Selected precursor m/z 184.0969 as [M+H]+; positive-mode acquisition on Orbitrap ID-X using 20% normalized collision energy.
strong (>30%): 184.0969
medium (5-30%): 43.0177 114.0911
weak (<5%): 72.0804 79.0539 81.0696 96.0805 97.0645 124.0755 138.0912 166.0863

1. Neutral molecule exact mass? 183.0895
2. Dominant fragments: 138.0912 C8H12NO+; 96.0805 C6H10N+; 43.0177 C2H3O+
3. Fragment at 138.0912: C8H12NO+
4. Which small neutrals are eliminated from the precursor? CH2O2 (formic acid (or H2O + CO)) to 138.0912
5. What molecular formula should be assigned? C9H13NO3
6. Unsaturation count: 4
7. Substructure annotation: carboxylic acid
8. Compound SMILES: CCC(C(=O)O)c1c(C)noc1C
